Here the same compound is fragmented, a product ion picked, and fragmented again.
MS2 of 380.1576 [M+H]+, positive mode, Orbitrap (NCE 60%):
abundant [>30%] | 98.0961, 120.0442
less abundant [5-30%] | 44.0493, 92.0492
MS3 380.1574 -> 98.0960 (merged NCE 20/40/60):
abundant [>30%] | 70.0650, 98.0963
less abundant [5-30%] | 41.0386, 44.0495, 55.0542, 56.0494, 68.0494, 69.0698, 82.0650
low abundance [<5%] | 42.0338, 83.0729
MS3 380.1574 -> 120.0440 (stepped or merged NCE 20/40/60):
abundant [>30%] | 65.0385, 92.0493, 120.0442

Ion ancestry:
C19H21F3N3O2+ -(C13H9F3N2O2)-> C6H12N+
C19H21F3N3O2+ -(C12H15F3N2O)-> C7H6NO+
Molecular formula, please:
C19H20F3N3O2
Structural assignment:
c1ccc(C(F)(F)F)c(OCC2CCCN(C(=O)Cc3cccnc3)C2)n1
